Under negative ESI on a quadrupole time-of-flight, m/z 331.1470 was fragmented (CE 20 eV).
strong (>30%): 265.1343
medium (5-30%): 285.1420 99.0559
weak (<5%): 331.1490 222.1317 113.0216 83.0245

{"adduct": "[M+HCOO]-", "candidate_formulas": "C19H23Cl (-0.1 ppm), C14H20F2N2O2 (-1.7 ppm), C7H17F3N8O (+3.7 ppm), C11H21F3N2O3 (-5.7 ppm), C12H22N4O2S (+8.6 ppm); 21 CHNOPSFCl formulas within 10 ppm", "formula": "C14H20F2N2O2", "neutral_losses": "CH2O2 (formic acid from the adduct) to 285.1420", "smiles": "CC(O)CNC(=O)NC(c1ccc(F)cc1F)C(C)C"}
